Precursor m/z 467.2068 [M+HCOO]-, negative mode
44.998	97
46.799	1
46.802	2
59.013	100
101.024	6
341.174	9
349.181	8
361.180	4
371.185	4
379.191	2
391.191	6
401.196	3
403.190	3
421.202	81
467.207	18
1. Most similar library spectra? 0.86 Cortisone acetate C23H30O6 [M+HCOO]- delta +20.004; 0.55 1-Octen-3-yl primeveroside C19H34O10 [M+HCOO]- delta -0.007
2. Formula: C23H31FO6
3. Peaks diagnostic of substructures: 59.013 = acetate or sugar cross-ring ion
4. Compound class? Steroids and steroid derivatives / Pregnane steroids
5. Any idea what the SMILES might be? C1(O)CC2(C)C(CCC2(O)C(=O)COC(C)=O)C2CCC3=CC(=O)CCC3(C)C12F
6. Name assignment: Fludrocortisone acetate
7. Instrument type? Orbitrap ID-X
8. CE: NCE 15
